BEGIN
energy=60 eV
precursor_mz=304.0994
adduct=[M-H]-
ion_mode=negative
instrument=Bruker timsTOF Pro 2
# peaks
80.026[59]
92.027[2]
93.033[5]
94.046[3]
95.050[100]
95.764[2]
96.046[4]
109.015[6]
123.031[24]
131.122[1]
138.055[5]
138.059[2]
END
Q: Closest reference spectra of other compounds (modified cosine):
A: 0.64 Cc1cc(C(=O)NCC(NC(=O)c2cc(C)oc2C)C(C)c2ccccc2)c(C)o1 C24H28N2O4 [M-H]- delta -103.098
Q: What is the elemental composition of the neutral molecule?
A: C16H16FNO4
Q: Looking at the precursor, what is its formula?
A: C16H15FNO4-
Q: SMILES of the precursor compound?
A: CCc1occc1C(=O)NCC(C(=O)O)c1ccc(F)cc1
Q: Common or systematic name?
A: 3-[(2-ethylfuran-3-yl)formamido]-2-(4-fluorophenyl)propanoic acid
